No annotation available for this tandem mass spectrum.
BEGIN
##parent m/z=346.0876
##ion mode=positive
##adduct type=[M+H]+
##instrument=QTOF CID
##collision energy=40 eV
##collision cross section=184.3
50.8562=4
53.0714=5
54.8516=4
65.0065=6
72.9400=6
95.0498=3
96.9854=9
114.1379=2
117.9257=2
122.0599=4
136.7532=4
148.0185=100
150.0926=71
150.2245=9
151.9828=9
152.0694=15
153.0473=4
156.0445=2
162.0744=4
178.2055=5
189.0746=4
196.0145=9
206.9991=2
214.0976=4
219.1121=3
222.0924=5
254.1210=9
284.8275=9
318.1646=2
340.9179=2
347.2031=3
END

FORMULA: C15H20ClNO4S
GROUPS: ester; methoxy; sulfonamide; benzene ring; aryl chloride
SMILES: COC(=O)C1(NS(=O)(=O)c2cccc(Cl)c2)CCCCCC1
